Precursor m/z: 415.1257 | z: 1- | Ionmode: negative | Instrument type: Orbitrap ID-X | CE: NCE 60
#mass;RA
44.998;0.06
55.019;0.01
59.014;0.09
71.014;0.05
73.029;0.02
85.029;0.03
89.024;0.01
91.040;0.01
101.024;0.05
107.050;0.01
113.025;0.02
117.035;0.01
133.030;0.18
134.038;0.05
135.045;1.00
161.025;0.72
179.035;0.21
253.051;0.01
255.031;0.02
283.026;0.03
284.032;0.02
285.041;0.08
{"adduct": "[M-H]-", "formula": "C18H24O11", "smiles": "O=C(C=Cc1ccc(O)c(O)c1)OCC(O)COC1OC(CO)C(O)C(O)C1O", "name": "Regaloside C"}
